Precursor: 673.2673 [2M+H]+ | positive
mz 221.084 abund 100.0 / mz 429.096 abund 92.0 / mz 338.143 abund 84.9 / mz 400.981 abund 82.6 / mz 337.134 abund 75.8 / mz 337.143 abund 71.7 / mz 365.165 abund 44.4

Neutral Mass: 336.1297
Formula: C14H19F3N2O4
Rdbe: 5
Instrument: Bruker timsTOF Pro 2
Collision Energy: 40 eV
Ccs: 237.7
